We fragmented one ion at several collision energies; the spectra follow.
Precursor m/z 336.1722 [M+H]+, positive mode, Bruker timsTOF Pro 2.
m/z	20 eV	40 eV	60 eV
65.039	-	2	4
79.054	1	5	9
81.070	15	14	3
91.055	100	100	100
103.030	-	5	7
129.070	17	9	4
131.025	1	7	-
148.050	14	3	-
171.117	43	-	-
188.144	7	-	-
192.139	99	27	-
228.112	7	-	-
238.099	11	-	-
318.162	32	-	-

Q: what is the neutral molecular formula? C20H21N3O2
Top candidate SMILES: N#Cc1ccc(C(=O)N(Cc2ccccc2)CC2(O)CCCC2)nc1
What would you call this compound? N-benzyl-5-cyano-N-[(1-hydroxycyclopentyl)methyl]pyridine-2-carboxamide
